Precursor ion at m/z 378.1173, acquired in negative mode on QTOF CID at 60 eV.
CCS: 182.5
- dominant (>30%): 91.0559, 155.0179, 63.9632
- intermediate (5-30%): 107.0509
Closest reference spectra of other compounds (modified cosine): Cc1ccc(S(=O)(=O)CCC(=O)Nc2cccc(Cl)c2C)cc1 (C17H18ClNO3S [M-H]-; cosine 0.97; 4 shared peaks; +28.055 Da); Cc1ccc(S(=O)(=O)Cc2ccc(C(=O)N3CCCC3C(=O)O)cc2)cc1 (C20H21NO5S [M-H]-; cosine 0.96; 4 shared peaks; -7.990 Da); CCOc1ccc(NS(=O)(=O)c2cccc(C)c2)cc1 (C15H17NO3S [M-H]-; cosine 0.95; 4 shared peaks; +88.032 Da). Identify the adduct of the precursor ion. [M-H]-. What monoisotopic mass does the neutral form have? 379.1242. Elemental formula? C22H21NO3S. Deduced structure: Cc1ccc(S(=O)(=O)CCC(=O)Nc2ccccc2-c2ccccc2)cc1.
